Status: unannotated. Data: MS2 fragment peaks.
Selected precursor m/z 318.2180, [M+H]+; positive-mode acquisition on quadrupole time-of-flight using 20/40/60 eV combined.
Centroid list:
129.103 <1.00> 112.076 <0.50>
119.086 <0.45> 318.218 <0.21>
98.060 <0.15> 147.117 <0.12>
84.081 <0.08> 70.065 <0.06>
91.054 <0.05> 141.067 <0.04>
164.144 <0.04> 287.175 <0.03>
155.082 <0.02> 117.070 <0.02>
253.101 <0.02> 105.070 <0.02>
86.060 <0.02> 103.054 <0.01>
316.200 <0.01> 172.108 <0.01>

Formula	C18H27N3O2
Smiles	Cc1cc(C)cc(CC(C)NC(=O)NC2CCC(=O)N(C)C2)c1
Name	3-[1-(3,5-dimethylphenyl)propan-2-yl]-1-(1-methyl-6-oxopiperidin-3-yl)urea
